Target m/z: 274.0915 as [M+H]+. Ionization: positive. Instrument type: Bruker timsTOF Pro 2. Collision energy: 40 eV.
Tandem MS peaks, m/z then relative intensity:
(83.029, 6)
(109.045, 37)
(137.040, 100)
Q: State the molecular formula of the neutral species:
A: C12H16FNO3S
Q: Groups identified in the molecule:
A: amide, benzene ring, aryl fluoride
Q: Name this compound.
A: N-[2-(ethanesulfonyl)ethyl]-2-fluoro-5-methylbenzamide
Q: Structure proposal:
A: CCS(=O)(=O)CCNC(=O)c1cc(C)ccc1F
